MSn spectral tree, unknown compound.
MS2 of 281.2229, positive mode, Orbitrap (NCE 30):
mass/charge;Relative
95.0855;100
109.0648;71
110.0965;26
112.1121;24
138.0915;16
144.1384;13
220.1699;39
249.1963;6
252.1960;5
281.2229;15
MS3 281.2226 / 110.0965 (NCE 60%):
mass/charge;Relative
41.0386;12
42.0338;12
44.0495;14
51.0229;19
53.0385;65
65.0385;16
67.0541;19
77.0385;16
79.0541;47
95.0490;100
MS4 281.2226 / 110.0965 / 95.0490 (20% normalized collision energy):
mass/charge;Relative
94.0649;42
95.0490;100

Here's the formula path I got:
C16H29N2O2+, minus C9H17NO2 gives C7H12N+
{"adduct": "[M+H]+", "formula": "C16H28N2O2", "smiles": "COC1CCC(CNC(=O)C2NCC23CCCC3)CC1"}
